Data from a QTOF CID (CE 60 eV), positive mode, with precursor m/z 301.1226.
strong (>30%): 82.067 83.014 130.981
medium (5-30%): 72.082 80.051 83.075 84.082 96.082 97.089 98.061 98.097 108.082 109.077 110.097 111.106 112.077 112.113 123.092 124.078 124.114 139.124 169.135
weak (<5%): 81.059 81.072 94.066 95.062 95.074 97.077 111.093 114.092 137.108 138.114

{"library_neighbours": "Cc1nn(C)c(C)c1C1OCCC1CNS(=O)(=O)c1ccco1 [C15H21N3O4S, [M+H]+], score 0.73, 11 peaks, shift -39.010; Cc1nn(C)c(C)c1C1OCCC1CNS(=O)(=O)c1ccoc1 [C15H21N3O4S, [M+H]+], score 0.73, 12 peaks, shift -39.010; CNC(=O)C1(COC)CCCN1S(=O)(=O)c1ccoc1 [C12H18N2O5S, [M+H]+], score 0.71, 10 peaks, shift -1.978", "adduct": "[M+H]+", "candidate_formulas": "C16H19F3S (-2.1 ppm), C13H20N2O4S (+3.2 ppm), C13H20F4OS (-5.9 ppm), C13H23ClF2OS (+9.0 ppm); 42 CHNOPSFCl formulas within 10 ppm", "formula": "C13H20N2O4S", "precursor_ion": "C13H21N2O4S+", "smiles": "CCN1CCC2OCCN(S(=O)(=O)c3ccco3)C2C1"}
